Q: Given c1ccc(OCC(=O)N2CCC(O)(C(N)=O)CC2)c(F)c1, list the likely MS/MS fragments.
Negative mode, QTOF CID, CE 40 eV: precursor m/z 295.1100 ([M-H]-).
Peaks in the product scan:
111.0253 100 C6H4FO-
110.0405 98
120.0456 31 C7H6NO-
148.0408 26 C8H6NO2-
118.0298 25 C7H4NO-
92.0500 14 C6H6N-
151.0204 8 C8H4FO2-
143.0819 5 C6H11N2O2-
95.0291 4 C6H4F-
98.0594 2 C5H8NO-
168.0489 2
168.0451 2
CCS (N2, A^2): 169.2
